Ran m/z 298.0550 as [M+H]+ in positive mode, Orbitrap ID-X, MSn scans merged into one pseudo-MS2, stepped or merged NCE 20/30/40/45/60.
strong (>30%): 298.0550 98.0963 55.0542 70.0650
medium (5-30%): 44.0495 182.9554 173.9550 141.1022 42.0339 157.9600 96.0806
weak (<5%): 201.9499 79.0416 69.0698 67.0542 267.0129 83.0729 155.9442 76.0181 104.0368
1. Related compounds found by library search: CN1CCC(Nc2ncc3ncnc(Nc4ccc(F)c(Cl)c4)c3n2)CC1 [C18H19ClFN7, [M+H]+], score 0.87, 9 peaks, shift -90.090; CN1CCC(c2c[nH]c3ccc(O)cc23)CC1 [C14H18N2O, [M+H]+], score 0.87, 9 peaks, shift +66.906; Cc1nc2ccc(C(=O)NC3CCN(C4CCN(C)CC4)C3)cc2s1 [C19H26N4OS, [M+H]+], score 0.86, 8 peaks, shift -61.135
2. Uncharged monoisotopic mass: 297.0477
3. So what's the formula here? C12H16BrN3O
4. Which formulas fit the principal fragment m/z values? 182.9554 C6H4BrN2+; 98.0963 C6H12N+; 70.0650 C4H8N+; 55.0542 C4H7+; 44.0495 C2H6N+
5. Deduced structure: CN1CCC(NC(=O)c2ncccc2Br)CC1
